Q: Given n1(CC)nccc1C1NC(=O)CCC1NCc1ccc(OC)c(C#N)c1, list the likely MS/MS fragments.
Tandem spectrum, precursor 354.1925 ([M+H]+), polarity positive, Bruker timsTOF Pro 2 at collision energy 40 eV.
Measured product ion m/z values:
strong (>30%): 146.0605
medium (5-30%): 91.0544 109.0764 119.0491
weak (<5%): 81.0448
Collision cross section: 180.9
